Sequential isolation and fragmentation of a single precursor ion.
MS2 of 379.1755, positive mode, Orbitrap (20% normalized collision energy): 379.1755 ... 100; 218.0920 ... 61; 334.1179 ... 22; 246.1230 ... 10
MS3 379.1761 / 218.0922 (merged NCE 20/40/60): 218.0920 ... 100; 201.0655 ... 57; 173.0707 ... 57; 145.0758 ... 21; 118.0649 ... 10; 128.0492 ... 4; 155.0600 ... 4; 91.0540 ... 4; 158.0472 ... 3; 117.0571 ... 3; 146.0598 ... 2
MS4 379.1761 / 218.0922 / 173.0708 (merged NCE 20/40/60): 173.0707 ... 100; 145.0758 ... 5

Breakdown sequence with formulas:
C21H23N4O3+, minus C10H11NO gives C11H12N3O2+, minus CH3NO gives C10H9N2O+
Ion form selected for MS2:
[M+H]+
Assigned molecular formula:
C21H22N4O3
Identify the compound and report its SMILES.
CCOc1ncc(C)c2c1C(c1ccc(C#N)cc1OC)C(C(N)=O)=C(C)N2
Compound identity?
Finerenone
